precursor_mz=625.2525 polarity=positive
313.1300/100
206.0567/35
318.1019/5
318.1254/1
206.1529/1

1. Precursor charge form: [2M+H]+
2. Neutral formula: C16H16N4O3
3. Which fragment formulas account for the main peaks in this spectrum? 313.1300 C16H17N4O3+; 206.0567 C9H8N3O3+
4. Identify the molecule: 2-(5-cyano-3-ethyl-2,6-dioxo-1,2,3,6-tetrahydropyrimidin-1-yl)-N-(4-methylphenyl)acetamide
5. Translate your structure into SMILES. CCn1cc(C#N)c(=O)n(CC(=O)Nc2ccc(C)cc2)c1=O
6. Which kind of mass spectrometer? Bruker timsTOF Pro 2
7. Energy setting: 20 eV
8. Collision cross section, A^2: 239.4
